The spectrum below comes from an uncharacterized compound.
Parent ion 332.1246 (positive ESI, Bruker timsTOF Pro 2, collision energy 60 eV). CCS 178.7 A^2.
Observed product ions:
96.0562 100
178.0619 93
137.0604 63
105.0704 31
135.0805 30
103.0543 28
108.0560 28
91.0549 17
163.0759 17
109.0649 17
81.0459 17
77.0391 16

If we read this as [M+H]+, the neutral should be 332.1246 - 1.0073 = 331.1173 Da.
57 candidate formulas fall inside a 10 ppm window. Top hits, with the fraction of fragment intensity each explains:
C16H17N3O5 +1.5 ppm, 100%
C13H18FN3O6 -1.9 ppm, 100%
C14H22NO6P -3.5 ppm, 100%
Tied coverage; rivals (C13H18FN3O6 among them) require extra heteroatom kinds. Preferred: C16H17N3O5, +1.5 ppm, RDBE 10.
Fragment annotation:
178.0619 C8H8N3O2+, loss of C8H10O3
163.0759 C10H11O2+, loss of C6H7N3O3
137.0604 C8H9O2+, loss of C8H9N3O3
135.0805 C9H11O+, loss of C7H7N3O4
108.0560 C5H6N3+, loss of C11H12O5
105.0704 C8H9+, loss of C8H9N3O5
103.0543 C8H7+, loss of C8H11N3O5
96.0562 C4H6N3+, loss of C12H12O5
91.0549 C7H7+, loss of C9H11N3O5; benzyl/tropylium
Matched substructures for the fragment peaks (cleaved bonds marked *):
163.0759 *C1COc2cc(OC)ccc2C1
135.0805 *c1ccc2c(c1)OCC(*)C2
96.0562 *Cn1ccc(N*)n1
The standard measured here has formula C16H17N3O5 and structure COc1ccc2c(c1)OCC(C(=O)Nc1ccn(CC(=O)O)n1)C2.
